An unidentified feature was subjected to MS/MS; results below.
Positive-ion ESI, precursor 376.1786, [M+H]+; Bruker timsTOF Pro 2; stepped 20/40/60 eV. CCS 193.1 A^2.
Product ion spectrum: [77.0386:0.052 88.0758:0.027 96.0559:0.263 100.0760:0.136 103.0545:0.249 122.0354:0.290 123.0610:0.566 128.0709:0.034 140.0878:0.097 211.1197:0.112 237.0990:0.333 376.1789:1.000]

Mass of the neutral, [M+H]+ basis: 376.1786 - 1.0073 = 375.1713 Da
formula_candidates=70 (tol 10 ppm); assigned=C18H22FN5O3; error=+1.7 ppm; rdbe=10
Main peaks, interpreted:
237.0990 C10H13N4O3+, loss of C8H10FN
140.0878 C8H11FN+, loss of C10H12N4O3
128.0709 C6H10NO2+, loss of C12H13FN4O
123.0610 C8H8F+, loss of C10H15N5O3
122.0354 C5H4N3O+, loss of C13H19FN2O2
103.0545 C8H7+, loss of C10H16FN5O3
100.0760 C5H10NO+, loss of C13H13FN4O2; methylene-morpholinium
96.0559 C4H6N3+, loss of C14H17FN2O3
77.0386 C6H5+, loss of C12H18FN5O3; phenyl
Note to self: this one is O=C(NCCc1cccc(F)c1)Nc1ccn(CC(=O)N2CCOCC2)n1, C18H22FN5O3.
